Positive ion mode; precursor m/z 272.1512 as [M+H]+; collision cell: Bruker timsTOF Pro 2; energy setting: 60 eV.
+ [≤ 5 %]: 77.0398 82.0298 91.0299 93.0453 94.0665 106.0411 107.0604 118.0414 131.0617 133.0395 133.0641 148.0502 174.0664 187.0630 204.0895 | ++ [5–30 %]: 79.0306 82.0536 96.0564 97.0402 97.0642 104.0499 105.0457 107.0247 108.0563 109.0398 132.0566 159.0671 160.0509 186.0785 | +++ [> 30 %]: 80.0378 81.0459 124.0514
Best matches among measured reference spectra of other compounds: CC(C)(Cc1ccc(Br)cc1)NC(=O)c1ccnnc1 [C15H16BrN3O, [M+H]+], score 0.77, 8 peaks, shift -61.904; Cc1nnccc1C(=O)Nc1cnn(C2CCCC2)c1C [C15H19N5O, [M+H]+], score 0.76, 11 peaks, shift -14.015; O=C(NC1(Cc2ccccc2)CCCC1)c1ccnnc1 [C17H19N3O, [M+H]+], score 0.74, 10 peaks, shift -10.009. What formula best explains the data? C14H17N5O. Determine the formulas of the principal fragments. 124.0514 C5H6N3O+, 81.0459 C4H5N2+, 80.0378 C4H4N2+. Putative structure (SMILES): O=C(Nc1cnn(C2CCCC2)c1C)c1ccnnc1. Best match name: N-(1-cyclopentyl-5-methyl-1H-pyrazol-4-yl)pyridazine-4-carboxamide.
